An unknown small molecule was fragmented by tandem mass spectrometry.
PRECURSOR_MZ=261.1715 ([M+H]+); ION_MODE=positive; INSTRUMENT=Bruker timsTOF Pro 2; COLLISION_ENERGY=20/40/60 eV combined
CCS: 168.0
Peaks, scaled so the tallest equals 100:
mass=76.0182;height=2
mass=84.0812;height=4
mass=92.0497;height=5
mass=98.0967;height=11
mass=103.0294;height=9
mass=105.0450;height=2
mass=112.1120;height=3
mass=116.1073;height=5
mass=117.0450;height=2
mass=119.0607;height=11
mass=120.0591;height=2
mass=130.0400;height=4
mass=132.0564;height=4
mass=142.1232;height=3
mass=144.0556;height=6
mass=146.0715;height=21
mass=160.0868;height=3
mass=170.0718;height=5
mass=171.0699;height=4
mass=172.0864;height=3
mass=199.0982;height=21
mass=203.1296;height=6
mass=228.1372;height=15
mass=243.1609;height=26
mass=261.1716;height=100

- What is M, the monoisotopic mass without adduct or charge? 260.1637
- Parent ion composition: C14H21N4O+
- Peak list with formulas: 243.1609 C14H19N4+; 228.1372 C13H16N4+; 199.0982 C11H11N4+; 146.0715 C8H8N3+; 144.0556 C8H6N3+; 119.0607 C7H7N2+; 103.0294 C6H3N2+; 98.0967 C6H12N+
- Assignment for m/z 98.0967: C6H12N+
- Neutral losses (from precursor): H2O (water) to 243.1609
- Identify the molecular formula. C14H20N4O
- Rings/DBs: 7
- Substructure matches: alcohol, tertiary amine, aniline nitrogen, nitrile, pyridine, piperazine
- Report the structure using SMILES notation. C(C(C)O)N1CCN(c2ccc(C#N)nc2)C(C)C1
- Assigned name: 5-[4-(2-hydroxypropyl)-2-methylpiperazin-1-yl]pyridine-2-carbonitrile
